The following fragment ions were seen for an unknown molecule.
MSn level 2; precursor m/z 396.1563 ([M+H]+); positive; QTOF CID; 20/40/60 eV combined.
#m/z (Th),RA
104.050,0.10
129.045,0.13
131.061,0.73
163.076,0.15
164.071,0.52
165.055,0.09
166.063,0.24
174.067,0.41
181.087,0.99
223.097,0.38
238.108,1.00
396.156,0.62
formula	C21H21N3O5
smiles	COC(=O)CC(NC(=O)c1cnc2ccccc2n1)c1ccc(OC)c(OC)c1
